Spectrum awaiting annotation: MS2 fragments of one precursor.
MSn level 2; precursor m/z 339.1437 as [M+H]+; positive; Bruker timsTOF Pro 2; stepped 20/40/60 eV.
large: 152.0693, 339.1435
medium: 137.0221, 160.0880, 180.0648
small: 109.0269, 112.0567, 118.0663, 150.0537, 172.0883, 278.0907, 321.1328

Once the [M+H]+ adduct is accounted for, M = 339.1437 - 1.0073 = 338.1364 Da.
Formula: C16H17F3N4O, +2.9 ppm, RDBE 9 (one of 56 candidates at 10 ppm).
Annotated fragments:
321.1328 C16H16F3N4+, loss of water (H2O)
278.0907 C14H11F3N3+, loss of C2H7NO
180.0648 C7H9F3NO+, loss of C9H9N3
152.0693 C6H9F3N+, loss of C10H9N3O
137.0221 C5H4F3O+, loss of C11H14N4
109.0269 C4H4F3+, loss of C12H14N4O
ID: CN1CC(C(=O)Nc2c[nH]nc2-c2ccccc2)C(C(F)(F)F)C1  FORMULA: C16H17F3N4O
